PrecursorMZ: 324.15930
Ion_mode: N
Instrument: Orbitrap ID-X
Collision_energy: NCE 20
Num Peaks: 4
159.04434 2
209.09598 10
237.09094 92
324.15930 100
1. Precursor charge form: [M-H]-
2. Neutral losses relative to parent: C4H9NO (morpholine) to 237.09094
3. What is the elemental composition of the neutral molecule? C20H23NO3
4. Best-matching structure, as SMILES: Cc1ccc(C(CC(=O)N2CCOCC2)c2ccccc2)c(O)c1
